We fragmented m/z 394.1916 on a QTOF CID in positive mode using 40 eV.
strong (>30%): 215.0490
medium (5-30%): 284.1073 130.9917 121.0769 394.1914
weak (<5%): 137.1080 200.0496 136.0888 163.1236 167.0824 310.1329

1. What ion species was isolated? [M+H]+
2. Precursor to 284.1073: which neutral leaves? C6H10N2
3. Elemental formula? C18H27N5O3S
4. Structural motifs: sulfonamide; pyrrolidine; pyrazole
5. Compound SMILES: Cc1nn(C)c(C)c1C1CCCN1S(=O)(=O)c1cnn(C2CCOCC2)c1
